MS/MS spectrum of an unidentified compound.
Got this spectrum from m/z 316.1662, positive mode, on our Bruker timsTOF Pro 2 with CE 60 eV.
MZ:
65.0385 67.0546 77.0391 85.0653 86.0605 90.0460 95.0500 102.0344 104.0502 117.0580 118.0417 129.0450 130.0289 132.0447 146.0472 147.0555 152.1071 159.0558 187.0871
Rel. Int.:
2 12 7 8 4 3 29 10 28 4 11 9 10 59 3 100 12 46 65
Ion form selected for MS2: [M+H]+
Determine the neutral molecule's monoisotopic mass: 315.1583
Give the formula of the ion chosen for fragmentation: C17H22N3O3+
What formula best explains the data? C17H21N3O3
RDBE: 9
Substance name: 1-hydroxy-N-[1-(1-oxo-1,2-dihydrophthalazin-2-yl)propan-2-yl]cyclopentane-1-carboxamide
SMILES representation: CC(Cn1ncc2ccccc2c1=O)NC(=O)C1(O)CCCC1
